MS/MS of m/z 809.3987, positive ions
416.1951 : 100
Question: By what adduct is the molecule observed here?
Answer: [2M+Na]+
Question: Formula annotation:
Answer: C23H27N3O3
Question: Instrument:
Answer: Bruker timsTOF Pro 2
Question: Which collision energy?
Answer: 40 eV
Question: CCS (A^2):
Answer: 276.3
